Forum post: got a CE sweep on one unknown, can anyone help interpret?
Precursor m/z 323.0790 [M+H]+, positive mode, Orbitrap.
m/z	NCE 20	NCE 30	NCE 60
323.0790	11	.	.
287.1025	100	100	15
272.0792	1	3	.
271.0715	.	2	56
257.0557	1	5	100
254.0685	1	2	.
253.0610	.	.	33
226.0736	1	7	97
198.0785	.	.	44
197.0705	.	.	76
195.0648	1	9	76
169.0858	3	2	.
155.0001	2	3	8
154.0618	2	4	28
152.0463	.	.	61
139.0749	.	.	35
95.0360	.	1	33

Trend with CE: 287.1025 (C15H15N2O4+) dominant early, 257.0557 (C13H9N2O4+) dominant late.
Q: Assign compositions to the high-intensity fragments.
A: 287.1025 C15H15N2O4+, 271.0715 C14H11N2O4+, 257.0557 C13H9N2O4+, 253.0610 C14H9N2O3+, 226.0736 C13H10N2O2+, 195.0648 C10H11O4+, 139.0749 C8H11O2+
Q: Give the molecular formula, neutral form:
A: C15H15ClN2O4
Q: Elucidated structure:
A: COc1cc(C(=O)Nc2cccc(Cl)n2)cc(OC)c1OC
